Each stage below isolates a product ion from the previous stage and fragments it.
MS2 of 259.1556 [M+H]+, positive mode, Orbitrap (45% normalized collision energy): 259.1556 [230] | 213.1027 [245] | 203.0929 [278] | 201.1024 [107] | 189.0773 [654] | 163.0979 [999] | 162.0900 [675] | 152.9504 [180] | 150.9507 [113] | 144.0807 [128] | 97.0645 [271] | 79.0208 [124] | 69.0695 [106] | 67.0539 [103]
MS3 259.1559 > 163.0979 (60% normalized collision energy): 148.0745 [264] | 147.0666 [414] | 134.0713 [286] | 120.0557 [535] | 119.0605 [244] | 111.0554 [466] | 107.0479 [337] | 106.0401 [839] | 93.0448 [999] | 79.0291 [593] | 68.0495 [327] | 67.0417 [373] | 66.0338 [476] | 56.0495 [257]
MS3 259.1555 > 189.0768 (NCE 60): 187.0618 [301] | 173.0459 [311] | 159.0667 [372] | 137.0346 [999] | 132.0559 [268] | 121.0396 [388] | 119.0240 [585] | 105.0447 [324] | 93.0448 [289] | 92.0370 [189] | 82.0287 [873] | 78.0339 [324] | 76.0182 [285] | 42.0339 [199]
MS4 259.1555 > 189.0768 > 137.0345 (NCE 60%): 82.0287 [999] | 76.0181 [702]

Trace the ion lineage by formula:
C14H19N4O+ -(C6H8O)-> C8H11N4+
C14H19N4O+ -(C5H10)-> C9H9N4O+
formula	C14H18N4O
smiles	Cc1nn(C)c2ncc(NC(=O)C3CC3(C)C)cc12
